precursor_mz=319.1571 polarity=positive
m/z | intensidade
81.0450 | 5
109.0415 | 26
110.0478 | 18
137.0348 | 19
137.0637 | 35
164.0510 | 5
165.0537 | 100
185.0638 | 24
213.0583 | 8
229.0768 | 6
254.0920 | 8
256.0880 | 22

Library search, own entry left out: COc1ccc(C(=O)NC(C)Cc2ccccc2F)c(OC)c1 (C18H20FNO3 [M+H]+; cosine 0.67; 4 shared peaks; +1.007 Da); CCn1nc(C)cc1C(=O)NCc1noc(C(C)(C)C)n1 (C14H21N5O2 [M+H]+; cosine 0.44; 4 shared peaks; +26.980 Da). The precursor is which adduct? [M+H]+. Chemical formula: C16H19FN4O2. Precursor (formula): C16H20FN4O2+. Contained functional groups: amide, methoxy, tertiary amine, benzene ring, aryl fluoride. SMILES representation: COc1ccc(C(=O)NCc2ccc(CN(C)C)c(F)c2)nn1. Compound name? N-({4-[(dimethylamino)methyl]-3-fluorophenyl}methyl)-6-methoxypyridazine-3-carboxamide. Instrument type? Bruker timsTOF Pro 2. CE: 40 eV. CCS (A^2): 185.2.
